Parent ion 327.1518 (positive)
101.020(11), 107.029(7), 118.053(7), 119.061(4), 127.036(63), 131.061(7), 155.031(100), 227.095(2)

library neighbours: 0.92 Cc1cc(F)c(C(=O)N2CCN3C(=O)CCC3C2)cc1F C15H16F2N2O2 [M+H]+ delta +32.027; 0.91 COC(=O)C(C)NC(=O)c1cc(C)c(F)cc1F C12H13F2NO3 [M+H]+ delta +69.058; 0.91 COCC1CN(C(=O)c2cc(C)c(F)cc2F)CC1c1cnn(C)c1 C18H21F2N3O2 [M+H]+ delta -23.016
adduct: [M+H]+
candidate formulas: C16H20F2N2O3 (+1.0 ppm), C9H23N6O5P (-6.8 ppm), C14H19F5N2O (+8.5 ppm); 42 CHNOPSFCl formulas within 10 ppm
formula: C16H20F2N2O3
groups: amide, methoxy, benzene ring, pyrrolidine, aryl fluoride
smiles: CNC(=O)C1(COC)CCCN1C(=O)c1cc(C)c(F)cc1F
name: 1-(2,4-difluoro-5-methylbenzoyl)-2-(methoxymethyl)-N-methylpyrrolidine-2-carboxamide
instrument: Bruker timsTOF Pro 2
collision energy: 60 eV
ccs: 170.8
